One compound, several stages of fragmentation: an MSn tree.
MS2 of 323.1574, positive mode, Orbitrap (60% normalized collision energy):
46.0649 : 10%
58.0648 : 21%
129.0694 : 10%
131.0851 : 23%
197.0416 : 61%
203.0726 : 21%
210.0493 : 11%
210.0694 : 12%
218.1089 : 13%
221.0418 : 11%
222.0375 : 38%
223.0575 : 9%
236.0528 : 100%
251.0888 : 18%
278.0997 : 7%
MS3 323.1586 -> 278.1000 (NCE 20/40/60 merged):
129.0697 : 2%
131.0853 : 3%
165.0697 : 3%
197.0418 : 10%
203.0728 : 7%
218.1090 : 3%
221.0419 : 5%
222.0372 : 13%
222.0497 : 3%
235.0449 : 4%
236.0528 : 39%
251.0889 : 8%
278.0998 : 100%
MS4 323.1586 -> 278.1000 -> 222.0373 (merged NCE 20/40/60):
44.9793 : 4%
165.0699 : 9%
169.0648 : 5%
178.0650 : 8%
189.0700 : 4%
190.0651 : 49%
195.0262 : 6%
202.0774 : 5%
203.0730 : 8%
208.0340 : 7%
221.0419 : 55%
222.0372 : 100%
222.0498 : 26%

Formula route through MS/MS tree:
C20H23N2S+ -(C2H7N)-> C18H16NS+ -(C4H8)-> C14H8NS+
Question: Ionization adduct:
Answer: [M+H]+
Question: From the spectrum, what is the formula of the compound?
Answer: C20H22N2S
Question: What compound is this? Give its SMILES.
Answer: CN(C)CCCC1c2ccccc2Sc2ccccc2C1C#N
